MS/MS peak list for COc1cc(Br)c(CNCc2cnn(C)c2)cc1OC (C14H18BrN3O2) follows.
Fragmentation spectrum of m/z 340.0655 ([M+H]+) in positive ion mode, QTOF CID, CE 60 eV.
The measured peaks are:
# ProductMz, Relative intensity, Ion
77.039, 15, C6H5+
79.055, 9, 
89.039, 10, C7H5+
91.054, 5, C7H7+
95.061, 100, C5H7N2+
105.034, 4, C7H5O+
106.042, 4, C5H4N3+
107.050, 30, C7H7O+
135.045, 8, C8H7O2+
169.955, 4, 
184.960, 24, C7H6BrO+
212.954, 8, C8H6BrO2+
228.986, 9, C9H10BrO2+
